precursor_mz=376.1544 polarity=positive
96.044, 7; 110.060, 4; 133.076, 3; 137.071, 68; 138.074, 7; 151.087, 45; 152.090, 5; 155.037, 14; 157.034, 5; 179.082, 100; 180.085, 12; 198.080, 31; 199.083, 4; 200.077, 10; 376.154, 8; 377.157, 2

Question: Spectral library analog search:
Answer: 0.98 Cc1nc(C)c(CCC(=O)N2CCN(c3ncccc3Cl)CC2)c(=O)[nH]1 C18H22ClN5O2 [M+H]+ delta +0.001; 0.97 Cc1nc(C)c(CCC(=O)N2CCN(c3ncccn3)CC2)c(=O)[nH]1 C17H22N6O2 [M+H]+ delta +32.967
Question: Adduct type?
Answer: [M+H]+
Question: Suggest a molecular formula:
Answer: C18H22ClN5O2
Question: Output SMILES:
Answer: Cc1nc(C)c(CCC(=O)N2CCN(c3ccc(Cl)cn3)CC2)c(=O)[nH]1
Question: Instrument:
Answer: Bruker timsTOF Pro 2
Question: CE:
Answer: stepped 20/40/60 eV
Question: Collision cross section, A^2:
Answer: 188.4
